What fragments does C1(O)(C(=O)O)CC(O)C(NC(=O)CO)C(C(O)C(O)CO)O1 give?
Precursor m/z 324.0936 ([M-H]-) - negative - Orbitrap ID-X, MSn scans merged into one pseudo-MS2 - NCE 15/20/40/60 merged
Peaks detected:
41.9983 6 CNO-
43.0187 7 C2H3O-
44.9980 6 CHO2-
56.0503 11 C3H6N-
58.0297 13 C2H4NO-
59.0136 6 C2H3O2-
86.0247 7 C3H4NO2-
87.0084 59 C3H3O3-
88.0402 10 C3H6NO2-
98.0247 5 C4H4NO2-
114.0559 35 C5H8NO2-
116.0351 100 C4H6NO3-
186.0405 38 C7H8NO5-
236.0769 30 C8H14NO7-
324.0924 37 C11H18NO10-
